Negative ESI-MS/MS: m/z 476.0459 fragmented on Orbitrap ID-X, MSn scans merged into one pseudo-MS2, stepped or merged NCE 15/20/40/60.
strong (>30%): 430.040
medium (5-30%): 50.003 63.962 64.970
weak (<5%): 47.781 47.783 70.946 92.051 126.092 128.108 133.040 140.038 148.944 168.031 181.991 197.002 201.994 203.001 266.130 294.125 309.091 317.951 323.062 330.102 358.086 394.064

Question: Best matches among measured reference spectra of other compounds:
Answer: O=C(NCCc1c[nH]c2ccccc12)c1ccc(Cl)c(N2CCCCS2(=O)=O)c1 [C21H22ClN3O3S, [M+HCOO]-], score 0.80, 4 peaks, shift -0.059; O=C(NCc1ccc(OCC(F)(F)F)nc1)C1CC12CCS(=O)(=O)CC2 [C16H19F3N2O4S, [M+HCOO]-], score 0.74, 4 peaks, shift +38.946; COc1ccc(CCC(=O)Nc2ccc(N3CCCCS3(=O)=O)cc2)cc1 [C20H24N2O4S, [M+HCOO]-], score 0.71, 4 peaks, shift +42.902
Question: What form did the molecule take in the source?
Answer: [M+HCOO]-
Question: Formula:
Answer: C17H19Cl2N3O4S
Question: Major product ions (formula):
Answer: 430.040 C17H18Cl2N3O4S-, 64.970 HO2S-, 63.962 O2S-
Question: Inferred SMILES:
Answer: O=c1c(Cl)c(Cl)cnn1-c1ccc(S(=O)(=O)NC2CCC(CO)CC2)cc1
